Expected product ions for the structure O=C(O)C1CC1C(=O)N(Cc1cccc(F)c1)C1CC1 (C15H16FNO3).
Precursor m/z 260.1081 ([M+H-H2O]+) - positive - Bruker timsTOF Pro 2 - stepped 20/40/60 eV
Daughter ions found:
83.029 ... 17% / 89.038 ... 2% (C7H5+) / 109.045 ... 100% (C7H6F+) / 149.077 ... 2% (C10H10F+) / 260.108 ... 12% (C15H15FNO2+)
CCS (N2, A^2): 155.4
